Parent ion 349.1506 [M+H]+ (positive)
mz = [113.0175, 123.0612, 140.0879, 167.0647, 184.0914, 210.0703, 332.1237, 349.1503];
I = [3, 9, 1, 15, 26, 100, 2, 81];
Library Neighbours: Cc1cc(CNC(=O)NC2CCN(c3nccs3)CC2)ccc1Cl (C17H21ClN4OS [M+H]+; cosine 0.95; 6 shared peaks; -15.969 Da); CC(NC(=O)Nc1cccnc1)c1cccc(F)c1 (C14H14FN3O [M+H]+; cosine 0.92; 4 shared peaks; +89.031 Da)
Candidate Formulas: C13H21FN4O6 (-3.4 ppm), C17H21FN4OS (+3.8 ppm), C20H20N4S (+7.1 ppm), C16H29ClN2S2 (-7.9 ppm), C9H20ClF3N8O (+9.3 ppm); 69 CHNOPSFCl formulas within 10 ppm
Formula: C17H21FN4OS
Fragments: 210.0703 C9H12N3OS+, 123.0612 C8H8F+
Smiles: Cc1ccc(CNC(=O)NC2CCN(c3nccs3)CC2)cc1F
Instrument: Bruker timsTOF Pro 2
Collision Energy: 20 eV
